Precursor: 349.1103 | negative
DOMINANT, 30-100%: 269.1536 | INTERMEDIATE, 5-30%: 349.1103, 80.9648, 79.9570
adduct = [M-H]-
candidate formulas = C20H19N2O2P (-2.4 ppm), C18H22O5S (-3.5 ppm), C12H21F3O8 (-3.6 ppm); 48 CHNOPSFCl formulas within 5 ppm
formula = C18H22O5S
fragments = 269.1536 C18H21O2-; 80.9648 HO3S-; 79.9570 O3S-
np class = Terpenoids / Steroids / Estrane steroids
smiles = CC12CCC3c4ccc(OS(=O)(=O)O)cc4CCC3C1CCC2=O
name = Estrone sulfate
main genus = Homo
instrument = Orbitrap ID-X
collision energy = 45% (normalized)
